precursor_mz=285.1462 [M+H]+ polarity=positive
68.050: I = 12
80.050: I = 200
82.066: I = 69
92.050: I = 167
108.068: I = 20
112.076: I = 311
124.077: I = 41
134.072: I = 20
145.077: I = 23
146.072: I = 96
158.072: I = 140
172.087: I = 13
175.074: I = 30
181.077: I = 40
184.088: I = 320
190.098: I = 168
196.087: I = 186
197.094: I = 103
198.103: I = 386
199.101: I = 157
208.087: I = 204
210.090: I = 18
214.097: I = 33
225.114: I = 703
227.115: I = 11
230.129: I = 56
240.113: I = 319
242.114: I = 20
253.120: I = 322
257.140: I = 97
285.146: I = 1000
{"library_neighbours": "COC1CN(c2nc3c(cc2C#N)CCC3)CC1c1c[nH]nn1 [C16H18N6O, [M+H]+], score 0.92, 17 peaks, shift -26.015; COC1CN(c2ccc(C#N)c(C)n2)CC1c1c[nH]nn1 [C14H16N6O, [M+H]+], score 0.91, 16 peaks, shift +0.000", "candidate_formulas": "C14H16N6O (+1.3 ppm), C9H16F4N6 (+5.9 ppm), C9H22FN4O3P (-8.6 ppm); 25 CHNOPSFCl formulas within 10 ppm", "formula": "C14H16N6O", "fragments": "253.120 C13H13N6+; 198.103 C12H12N3+; 196.087 C12H10N3+; 190.098 C10H12N3O+; 184.088 C11H10N3+; 158.072 C9H8N3+; 92.050 C6H6N+; 80.050 C5H6N+", "smiles": "COC1CN(c2nccc(C)c2C#N)CC1c1c[nH]nn1", "instrument": "Bruker timsTOF Pro 2", "collision_energy": "20 eV", "ccs": "165.8"}
